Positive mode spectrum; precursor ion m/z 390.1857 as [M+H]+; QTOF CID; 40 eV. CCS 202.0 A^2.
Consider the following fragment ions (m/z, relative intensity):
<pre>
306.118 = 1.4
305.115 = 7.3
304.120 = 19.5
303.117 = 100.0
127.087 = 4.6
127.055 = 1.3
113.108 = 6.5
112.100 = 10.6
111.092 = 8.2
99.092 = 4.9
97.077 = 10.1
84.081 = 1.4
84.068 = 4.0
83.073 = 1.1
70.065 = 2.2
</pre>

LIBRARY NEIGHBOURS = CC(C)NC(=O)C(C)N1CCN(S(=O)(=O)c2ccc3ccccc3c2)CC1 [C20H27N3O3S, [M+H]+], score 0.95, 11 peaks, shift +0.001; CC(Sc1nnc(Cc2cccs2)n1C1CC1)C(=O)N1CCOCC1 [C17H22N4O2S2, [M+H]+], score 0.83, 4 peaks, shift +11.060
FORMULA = C20H27N3O3S
PRECURSOR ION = C20H28N3O3S+
FRAGMENTS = 303.117 C16H19N2O2S+, 127.087 C6H11N2O+, 113.108 C6H13N2+, 112.100 C6H12N2+, 111.092 C6H11N2+, 99.092 C5H11N2+, 97.077 C5H9N2+, 84.068 C4H8N2+
RDBE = 9
SMILES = CCCNC(=O)C(C)N1CCN(S(=O)(=O)c2ccc3ccccc3c2)CC1
